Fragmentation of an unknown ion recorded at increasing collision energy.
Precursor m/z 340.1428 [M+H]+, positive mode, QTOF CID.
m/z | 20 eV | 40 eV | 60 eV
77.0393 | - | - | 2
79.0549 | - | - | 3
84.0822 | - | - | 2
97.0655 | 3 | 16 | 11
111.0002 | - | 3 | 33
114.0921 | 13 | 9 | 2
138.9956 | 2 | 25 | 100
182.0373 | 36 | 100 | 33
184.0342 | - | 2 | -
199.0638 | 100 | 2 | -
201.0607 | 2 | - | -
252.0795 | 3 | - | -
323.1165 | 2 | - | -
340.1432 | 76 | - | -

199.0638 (C9H12ClN2O+) is most intense at low collision energy but is overtaken by 138.9956 (C7H4ClO+) at high collision energy.
formula	C16H22ClN3O3
smiles	NC(C(=O)NCCNC(=O)c1ccc(Cl)cc1)C1CCOCC1
